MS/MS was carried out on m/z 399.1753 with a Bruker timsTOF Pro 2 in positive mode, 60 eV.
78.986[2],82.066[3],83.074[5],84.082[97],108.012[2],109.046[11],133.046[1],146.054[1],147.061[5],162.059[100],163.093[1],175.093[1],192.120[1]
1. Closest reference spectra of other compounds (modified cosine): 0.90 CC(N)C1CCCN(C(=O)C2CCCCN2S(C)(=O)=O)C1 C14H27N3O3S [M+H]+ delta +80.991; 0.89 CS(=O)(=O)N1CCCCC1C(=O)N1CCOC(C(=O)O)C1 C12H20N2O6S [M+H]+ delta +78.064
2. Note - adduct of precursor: [M+H]+
3. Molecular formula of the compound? C19H27FN2O4S
4. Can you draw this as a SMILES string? CS(=O)(=O)N1CCCCC1C(=O)N1CCC(O)(Cc2ccc(F)cc2)CC1
